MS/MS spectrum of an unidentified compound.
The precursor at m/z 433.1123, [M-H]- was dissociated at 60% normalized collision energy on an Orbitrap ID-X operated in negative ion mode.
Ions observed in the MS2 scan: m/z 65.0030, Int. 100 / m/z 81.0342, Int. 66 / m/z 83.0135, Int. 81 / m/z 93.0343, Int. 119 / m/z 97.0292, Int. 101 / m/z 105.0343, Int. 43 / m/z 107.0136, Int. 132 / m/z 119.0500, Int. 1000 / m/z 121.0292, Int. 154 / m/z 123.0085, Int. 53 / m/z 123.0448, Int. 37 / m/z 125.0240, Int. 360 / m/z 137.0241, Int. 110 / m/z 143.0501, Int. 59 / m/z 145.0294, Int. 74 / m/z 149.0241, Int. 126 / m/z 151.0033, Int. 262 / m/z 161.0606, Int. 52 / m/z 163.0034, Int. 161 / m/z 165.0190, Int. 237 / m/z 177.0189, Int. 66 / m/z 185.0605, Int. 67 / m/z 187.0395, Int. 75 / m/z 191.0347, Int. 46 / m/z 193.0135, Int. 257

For [M-H]- the neutral molecule weighs 433.1123 + 1.0073 = 434.1196.
Formula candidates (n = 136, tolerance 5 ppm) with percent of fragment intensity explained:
C20H25F3O3S2 -0.3 ppm, 100%
C14H19FN6O9 -0.4 ppm, 100%
C10H15F5N10O4 -0.5 ppm, 100%
C21H22O10 -4.0 ppm, 100%
Rather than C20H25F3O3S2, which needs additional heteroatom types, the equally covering C21H22O10 is selected (-4.0 ppm, RDBE 11).
Fragment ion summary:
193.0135 C9H5O5-, loss of C12H16O5
165.0190 C8H5O4-, loss of C13H16O6
151.0033 C7H3O4-, loss of C14H18O6
125.0240 C6H5O3-, loss of C15H16O7
119.0500 C8H7O-, loss of C13H14O9
Any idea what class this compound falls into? Flavonoid glycosides
These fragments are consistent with Naringenin-6-C-glucoside, C21H22O10 (OCC1OC(c2c(O)cc3c(c2O)C(=O)CC(c2ccc(O)cc2)O3)C(O)C(O)C1O).
